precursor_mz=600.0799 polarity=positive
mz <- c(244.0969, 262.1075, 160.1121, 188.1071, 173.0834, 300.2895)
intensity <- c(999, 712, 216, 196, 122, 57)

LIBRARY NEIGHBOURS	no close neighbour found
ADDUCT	[M+H]+
NEUTRAL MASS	599.0726
FORMULA	C27H26BrN3O6S
FRAGMENTS	244.0969 C14H14NO3+; 188.1071 C12H14NO+; 160.1121 C11H14N+
SMILES	CCN(CC)c1ccc2cc(C(=O)N3CCN(C(=O)C4=Cc5c(Br)cccc5S4(=O)=O)CC3)c(=O)oc2c1
NAME	STAT3-IN-3
INSTRUMENT	Orbitrap ID-X
COLLISION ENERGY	stepped or merged NCE 15/20/60
